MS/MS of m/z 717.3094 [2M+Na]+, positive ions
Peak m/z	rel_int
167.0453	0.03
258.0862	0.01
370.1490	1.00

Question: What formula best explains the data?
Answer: C16H21N5O4
Question: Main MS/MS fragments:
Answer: 370.1490 C16H21N5NaO4+
Question: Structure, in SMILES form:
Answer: O=C(Cn1ccc(=O)n(C)c1=O)N1CCCC1c1noc(C(C)C)n1
Question: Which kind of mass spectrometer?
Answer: Bruker timsTOF Pro 2
Question: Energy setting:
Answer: stepped 20/40/60 eV
Question: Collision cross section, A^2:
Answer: 250.6
